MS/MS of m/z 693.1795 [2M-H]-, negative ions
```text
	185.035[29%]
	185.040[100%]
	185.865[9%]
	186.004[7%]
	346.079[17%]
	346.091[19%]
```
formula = C16H17N3O4S
smiles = Cn1nc(C2CC2)cc1S(=O)(=O)N1c2ccccc2CC1C(=O)O
instrument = Bruker timsTOF Pro 2
collision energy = 40 eV
ccs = 251.0
